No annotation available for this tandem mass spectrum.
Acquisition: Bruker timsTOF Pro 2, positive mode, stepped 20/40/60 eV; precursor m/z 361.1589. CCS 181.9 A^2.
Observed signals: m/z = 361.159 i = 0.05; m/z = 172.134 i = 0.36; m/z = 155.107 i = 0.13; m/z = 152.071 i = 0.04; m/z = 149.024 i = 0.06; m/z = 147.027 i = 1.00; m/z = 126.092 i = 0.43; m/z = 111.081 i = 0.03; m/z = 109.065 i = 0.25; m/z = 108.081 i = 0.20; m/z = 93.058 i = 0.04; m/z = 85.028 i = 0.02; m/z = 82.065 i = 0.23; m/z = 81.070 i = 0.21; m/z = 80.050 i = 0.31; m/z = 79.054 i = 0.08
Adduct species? [M+H]+. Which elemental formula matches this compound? C19H24N2O3S. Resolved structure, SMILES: CCOC1CC(NC(=O)NCc2csc3ccccc23)C12CCCO2.
